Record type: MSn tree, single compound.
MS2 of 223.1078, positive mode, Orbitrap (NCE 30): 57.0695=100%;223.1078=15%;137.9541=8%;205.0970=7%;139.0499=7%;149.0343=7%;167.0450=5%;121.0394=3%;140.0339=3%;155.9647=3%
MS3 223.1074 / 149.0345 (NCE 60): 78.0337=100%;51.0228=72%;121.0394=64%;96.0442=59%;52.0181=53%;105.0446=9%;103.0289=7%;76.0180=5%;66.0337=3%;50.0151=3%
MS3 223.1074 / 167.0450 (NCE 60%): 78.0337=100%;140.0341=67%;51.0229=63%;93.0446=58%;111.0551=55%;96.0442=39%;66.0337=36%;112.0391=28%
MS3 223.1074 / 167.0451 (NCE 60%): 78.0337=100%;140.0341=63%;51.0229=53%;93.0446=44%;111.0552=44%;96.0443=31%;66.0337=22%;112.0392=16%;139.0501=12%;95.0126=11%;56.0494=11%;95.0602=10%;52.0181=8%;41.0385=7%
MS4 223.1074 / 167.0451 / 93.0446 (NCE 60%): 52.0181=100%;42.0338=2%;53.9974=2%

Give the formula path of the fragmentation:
C11H15N2O3+, minus C4H10O gives C7H5N2O2+
C11H15N2O3+, minus C4H8 gives C7H7N2O3+, minus C2H2O3 gives C5H5N2+
ADDUCT: [M+H]+
FORMULA: C11H14N2O3
SMILES: CC(C)(C)C(=O)Nc1ccc(C(=O)O)cn1
